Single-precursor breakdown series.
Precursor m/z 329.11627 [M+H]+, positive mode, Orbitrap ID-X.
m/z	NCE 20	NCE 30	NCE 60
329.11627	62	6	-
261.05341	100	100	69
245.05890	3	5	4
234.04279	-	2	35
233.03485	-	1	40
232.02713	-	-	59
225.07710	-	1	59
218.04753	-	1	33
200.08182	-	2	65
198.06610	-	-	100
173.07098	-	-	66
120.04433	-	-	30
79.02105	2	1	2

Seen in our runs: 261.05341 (C12H10ClN4O+) tops the low-energy scan, 198.06610 (C11H8N3O+) tops the high-energy scan.
Fragments: 261.05341 C12H10ClN4O+; 234.04279 C11H9ClN3O+; 233.03485 C11H8ClN3O+; 232.02713 C11H7ClN3O+; 225.07710 C12H9N4O+; 218.04753 C11H9ClN3+; 200.08182 C11H10N3O+; 198.06610 C11H8N3O+
Formula: C17H17ClN4O
Smiles: CN1C(=O)c2ccccc2N(C2CCCC2)c2nc(Cl)ncc21
Name: 2-chloro-11-cyclopentyl-5-methyl-5H-benzo[e]pyrimido[5,4-b][1,4]diazepin-6(11H)-one
